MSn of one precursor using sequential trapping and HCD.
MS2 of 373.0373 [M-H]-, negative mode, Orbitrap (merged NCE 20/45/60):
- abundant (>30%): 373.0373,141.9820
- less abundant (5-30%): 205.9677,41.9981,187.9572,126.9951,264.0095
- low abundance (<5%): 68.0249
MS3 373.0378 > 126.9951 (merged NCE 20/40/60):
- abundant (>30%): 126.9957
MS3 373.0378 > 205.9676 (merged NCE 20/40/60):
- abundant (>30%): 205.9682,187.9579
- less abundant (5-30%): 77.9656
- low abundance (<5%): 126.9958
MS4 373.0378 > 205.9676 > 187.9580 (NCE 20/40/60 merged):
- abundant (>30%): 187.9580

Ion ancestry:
C13H14ClN4O5S- -(C7H10N4O4S)-> C6H4ClO-
C13H14ClN4O5S- -(C7H9N3O2)-> C6H5ClNO3S- -(H2O)-> C6H3ClNO2S-
Q: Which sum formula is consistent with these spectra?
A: C13H15ClN4O5S
Q: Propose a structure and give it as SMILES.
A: COCCOc1ccc(Cl)cc1S(=O)(=O)NC(=O)Cn1cncn1
